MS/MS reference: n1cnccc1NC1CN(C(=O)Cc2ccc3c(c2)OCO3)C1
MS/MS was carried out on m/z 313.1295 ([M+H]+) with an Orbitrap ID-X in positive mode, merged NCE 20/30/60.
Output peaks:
56.049 : 9
80.049 : 9
81.044 : 3
95.060 : 5
96.055 : 9
107.060 : 18
108.055 : 8
122.071 : 5
134.071 : 100
135.044 : 13
151.098 : 14
313.130 : 50
